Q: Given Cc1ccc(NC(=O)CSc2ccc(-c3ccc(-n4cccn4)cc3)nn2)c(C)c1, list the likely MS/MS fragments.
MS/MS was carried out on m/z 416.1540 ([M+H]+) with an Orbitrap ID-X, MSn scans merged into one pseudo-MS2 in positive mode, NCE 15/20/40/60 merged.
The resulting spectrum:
70.9950; 0.03
116.0495; 0.04 C8H6N+
155.0603; 0.04 C10H7N2+
179.0604; 0.06
181.0761; 0.05
198.0247; 0.04 C11H6N2S+
199.0324; 0.08 C11H7N2S+
206.0713; 0.04 C13H8N3+
207.0791; 0.18
233.0822; 0.03
234.0899; 0.08
238.0433; 0.05 C13H8N3S+
239.0512; 0.05
239.0634; 0.07
267.0697; 0.63 C14H11N4S+
295.0649; 1.00 C15H11N4OS+
